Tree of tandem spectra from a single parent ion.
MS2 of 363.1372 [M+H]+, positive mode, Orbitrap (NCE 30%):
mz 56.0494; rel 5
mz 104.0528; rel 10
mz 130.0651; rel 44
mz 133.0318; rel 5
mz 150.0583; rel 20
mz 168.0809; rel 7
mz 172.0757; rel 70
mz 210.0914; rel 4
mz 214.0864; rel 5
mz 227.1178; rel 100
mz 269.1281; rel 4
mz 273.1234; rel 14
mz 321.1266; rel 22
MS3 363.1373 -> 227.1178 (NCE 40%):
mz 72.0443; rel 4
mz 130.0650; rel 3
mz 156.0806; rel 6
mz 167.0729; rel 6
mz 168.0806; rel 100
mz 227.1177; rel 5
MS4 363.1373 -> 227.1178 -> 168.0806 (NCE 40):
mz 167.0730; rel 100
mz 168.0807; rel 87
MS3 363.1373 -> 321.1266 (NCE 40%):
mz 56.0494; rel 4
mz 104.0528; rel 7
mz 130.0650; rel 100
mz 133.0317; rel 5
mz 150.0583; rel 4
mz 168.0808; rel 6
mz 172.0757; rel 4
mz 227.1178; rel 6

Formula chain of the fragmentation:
C18H23N2O4S+ -(C4H8O3S)-> C14H15N2O+ -(C2H5NO)-> C12H10N+
C18H23N2O4S+ -(C2H2O)-> C16H21N2O3S+
- Molecular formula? C18H22N2O4S
- Structural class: Carboxylic acids and derivatives / Amino acids, peptides, and analogues
- Structural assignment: C(Cn1cc(C(C)=O)c2ccccc21)C(=O)NC(CCSC)C(=O)O
